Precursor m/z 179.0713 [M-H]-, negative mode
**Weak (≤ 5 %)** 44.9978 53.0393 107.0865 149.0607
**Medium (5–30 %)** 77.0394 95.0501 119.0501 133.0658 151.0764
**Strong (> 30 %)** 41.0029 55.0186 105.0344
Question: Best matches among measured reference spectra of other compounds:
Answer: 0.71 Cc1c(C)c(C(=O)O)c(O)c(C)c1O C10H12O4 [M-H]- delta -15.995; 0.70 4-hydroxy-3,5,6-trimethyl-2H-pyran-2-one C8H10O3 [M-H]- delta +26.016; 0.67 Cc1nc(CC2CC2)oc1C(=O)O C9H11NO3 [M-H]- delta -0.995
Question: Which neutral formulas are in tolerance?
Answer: C10H12O3 (-0.4 ppm), C8H14F2S (+0.8 ppm), C5H13ClN4O (+4.4 ppm)
Question: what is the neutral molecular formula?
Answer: C10H12O3
Question: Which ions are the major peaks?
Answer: 151.0764 C9H11O2-, 133.0658 C9H9O-, 119.0501 C8H7O-, 105.0344 C7H5O-, 95.0501 C6H7O-, 77.0394 C6H5-
Question: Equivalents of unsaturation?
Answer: 5
Question: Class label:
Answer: Organic oxygen compounds > Organooxygen compounds > Carbonyl compounds
Question: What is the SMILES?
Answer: CCc1cc(O)c(C)c(O)c1C=O
Question: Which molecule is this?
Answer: 6-ethyl-2,4-dihydroxy-3-methylbenzaldehyde
Question: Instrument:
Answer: Orbitrap ID-X
Question: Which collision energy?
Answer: NCE 60
